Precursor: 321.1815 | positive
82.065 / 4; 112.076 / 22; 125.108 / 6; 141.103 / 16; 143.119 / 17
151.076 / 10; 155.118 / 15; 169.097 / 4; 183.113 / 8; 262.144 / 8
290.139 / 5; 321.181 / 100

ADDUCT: [M+H]+
FORMULA: C17H24N2O4
PRECURSOR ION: C17H25N2O4+
FRAGMENTS: 262.144 C15H20NO3+; 183.113 C9H15N2O2+; 155.118 C8H15N2O+; 151.076 C9H11O2+; 143.119 C7H15N2O+; 141.103 C7H13N2O+; 125.108 C7H13N2+; 112.076 C6H10NO+
GROUPS: amide, methoxy, benzene ring, piperidine
SMILES: CNC(=O)C1CCN(C(=O)COc2ccc(C)cc2OC)CC1
INSTRUMENT: Bruker timsTOF Pro 2
COLLISION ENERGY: 20 eV
CCS: 177.9
